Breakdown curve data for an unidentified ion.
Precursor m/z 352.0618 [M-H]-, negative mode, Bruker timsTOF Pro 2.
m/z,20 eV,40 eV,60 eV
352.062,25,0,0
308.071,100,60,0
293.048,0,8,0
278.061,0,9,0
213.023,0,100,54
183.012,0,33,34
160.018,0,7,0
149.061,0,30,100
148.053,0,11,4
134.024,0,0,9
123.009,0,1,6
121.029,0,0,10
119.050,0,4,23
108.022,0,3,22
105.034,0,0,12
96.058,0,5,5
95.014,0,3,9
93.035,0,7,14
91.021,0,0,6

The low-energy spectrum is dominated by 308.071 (C13H14N3O4S-), the high-energy spectrum by 149.061 (C9H9O2-).
formula: C14H15N3O6S
smiles: c1(NS(=O)(=O)c2ccc3c(c2)OCCCO3)cnn(C)c1C(=O)O
